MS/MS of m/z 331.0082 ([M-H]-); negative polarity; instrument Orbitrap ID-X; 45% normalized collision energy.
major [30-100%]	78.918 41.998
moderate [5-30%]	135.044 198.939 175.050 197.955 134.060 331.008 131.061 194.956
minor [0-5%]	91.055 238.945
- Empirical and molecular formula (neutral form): C15H13BrN2O2
- Top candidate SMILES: Cc1cccc(C(=O)NNC(=O)c2cccc(Br)c2)c1
